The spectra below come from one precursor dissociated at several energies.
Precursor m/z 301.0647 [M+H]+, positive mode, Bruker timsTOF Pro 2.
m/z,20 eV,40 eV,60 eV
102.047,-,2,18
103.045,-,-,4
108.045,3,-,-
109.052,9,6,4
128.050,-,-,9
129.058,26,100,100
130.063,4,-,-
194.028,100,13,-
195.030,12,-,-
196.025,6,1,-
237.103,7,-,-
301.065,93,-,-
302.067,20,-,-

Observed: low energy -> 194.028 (C9H8NO2S+) base peak; high energy -> 129.058 (C9H7N+) base peak.
{"formula": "C15H12N2O3S", "smiles": "O=S(=O)(Nc1ccccc1O)c1cccc2ncccc12"}
